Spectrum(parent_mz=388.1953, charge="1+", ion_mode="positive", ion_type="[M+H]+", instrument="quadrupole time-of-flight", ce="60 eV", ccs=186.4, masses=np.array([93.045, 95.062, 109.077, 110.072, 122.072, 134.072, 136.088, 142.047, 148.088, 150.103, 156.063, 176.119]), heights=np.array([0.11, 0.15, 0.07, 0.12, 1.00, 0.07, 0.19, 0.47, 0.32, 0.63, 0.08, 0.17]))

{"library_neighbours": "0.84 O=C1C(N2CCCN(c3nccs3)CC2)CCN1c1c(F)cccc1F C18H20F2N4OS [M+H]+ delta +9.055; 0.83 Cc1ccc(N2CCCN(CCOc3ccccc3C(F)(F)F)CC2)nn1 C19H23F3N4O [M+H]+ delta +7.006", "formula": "C20H23F2N5O", "fragments": "156.063 C8H8F2N+; 142.047 C7H6F2N+", "smiles": "Cc1ccc(N2CCCN(C3CCN(c4c(F)cccc4F)C3=O)CC2)nn1", "name": "1-(2,6-difluorophenyl)-3-[4-(6-methylpyridazin-3-yl)-1,4-diazepan-1-yl]pyrrolidin-2-one"}
